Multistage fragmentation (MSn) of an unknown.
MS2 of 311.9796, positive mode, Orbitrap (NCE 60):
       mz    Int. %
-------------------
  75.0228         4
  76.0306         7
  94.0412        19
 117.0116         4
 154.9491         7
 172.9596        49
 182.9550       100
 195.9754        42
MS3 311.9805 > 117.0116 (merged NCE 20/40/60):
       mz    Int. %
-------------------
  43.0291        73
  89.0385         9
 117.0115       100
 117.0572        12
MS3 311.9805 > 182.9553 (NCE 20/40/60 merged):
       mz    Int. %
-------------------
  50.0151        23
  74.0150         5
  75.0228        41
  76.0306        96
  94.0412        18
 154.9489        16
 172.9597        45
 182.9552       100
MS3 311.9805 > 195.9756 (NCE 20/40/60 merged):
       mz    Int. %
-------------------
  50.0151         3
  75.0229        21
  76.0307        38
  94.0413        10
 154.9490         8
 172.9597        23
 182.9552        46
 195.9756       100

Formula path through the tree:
C11H11BrN3OS+ -(C8H6BrN)-> C3H5N2OS+
C11H11BrN3OS+ -(C3H4N2OS)-> C8H7BrN+
Question: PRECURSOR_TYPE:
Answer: [M+H]+
Question: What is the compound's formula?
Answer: C11H10BrN3OS
Question: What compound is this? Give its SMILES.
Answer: CC(=NNC1=NC(=O)CS1)c1ccc(Br)cc1
